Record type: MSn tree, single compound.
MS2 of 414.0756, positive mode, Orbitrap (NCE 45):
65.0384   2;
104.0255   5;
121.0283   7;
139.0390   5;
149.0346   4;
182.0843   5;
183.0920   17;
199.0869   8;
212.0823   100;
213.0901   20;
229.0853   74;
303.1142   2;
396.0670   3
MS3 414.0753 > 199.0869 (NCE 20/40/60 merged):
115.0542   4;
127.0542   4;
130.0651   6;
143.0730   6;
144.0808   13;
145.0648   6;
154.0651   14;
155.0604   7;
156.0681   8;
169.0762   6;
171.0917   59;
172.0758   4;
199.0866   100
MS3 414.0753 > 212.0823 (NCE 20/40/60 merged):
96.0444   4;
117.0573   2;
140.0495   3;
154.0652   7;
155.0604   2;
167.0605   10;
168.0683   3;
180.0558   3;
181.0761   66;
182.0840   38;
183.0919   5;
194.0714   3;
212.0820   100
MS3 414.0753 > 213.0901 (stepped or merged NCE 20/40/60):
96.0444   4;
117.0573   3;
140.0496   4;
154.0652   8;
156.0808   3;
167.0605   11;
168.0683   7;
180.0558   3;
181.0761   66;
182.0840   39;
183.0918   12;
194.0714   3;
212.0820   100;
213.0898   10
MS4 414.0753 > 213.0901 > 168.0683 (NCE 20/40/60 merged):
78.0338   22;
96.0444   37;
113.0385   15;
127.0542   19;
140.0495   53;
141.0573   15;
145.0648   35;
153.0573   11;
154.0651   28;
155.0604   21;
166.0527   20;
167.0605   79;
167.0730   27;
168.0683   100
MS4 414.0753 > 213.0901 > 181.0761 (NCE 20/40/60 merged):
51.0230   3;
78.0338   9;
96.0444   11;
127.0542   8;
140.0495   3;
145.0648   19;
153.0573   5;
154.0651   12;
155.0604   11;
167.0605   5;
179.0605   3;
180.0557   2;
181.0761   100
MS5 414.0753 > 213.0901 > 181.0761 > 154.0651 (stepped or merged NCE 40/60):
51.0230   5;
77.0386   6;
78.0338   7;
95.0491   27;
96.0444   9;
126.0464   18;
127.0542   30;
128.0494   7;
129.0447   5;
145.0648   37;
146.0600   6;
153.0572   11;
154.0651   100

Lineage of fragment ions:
C19H16N3O6S+ -(C7H5NO5S)-> C12H11N2O+
C19H16N3O6S+ -(C7H6O5S)-> C12H10N3O+
{"adduct": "[M+H]+", "formula": "C19H15N3O6S", "smiles": "Cc1cc([N+](=O)[O-])c(NS(=O)(=O)c2cccc(C(=O)O)c2)cc1-c1cccnc1", "name": "Alofanib"}
